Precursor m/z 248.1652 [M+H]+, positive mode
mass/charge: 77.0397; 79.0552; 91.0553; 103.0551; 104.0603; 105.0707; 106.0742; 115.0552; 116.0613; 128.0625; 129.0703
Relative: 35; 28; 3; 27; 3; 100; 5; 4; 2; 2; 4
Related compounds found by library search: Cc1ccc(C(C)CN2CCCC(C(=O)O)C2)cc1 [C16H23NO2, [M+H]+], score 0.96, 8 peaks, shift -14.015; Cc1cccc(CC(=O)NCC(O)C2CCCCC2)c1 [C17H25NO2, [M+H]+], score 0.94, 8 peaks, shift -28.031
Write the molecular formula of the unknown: C15H21NO2
If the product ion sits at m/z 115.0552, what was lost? C6H15NO2
Are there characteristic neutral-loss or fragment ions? 91.0553 = benzyl/tropylium; 77.0397 = phenyl
Candidate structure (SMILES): Cc1ccc(C2CCCC2N(C)CC(=O)O)cc1
Instrument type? Bruker timsTOF Pro 2
Which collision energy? 60 eV
CCS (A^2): 155.3
